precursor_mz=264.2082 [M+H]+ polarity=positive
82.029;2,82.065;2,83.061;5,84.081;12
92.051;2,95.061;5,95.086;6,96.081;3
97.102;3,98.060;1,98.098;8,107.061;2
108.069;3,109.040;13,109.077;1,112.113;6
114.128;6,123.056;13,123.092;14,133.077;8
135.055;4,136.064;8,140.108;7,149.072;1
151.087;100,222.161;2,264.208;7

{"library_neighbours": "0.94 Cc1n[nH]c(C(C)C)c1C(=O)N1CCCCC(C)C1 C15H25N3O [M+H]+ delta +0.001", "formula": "C15H25N3O", "precursor_ion": "C15H26N3O+", "name": "4-methyl-1-[3-methyl-5-(propan-2-yl)-1H-pyrazole-4-carbonyl]azepane", "smiles": "C1(C)CCCN(C(=O)c2c(C)n[nH]c2C(C)C)CC1", "instrument": "Bruker timsTOF Pro 2", "collision_energy": "40 eV"}
